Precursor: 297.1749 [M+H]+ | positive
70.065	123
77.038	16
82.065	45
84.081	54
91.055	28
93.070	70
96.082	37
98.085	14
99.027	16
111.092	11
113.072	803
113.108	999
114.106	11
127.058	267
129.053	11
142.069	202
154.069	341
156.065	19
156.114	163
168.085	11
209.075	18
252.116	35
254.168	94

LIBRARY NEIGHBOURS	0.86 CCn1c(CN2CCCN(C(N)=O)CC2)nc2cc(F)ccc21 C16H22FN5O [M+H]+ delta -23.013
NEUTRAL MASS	296.1671
FORMULA	C14H24N4OS
FRAGMENTS	154.069 C8H12NS+, 113.108 C6H13N2+, 113.072 C5H9N2O+
SMILES	N1(Cc2ncc(C(C)(C)C)s2)CCCN(C(N)=O)CC1
INSTRUMENT	Bruker timsTOF Pro 2
COLLISION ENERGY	40 eV
CCS	170.1
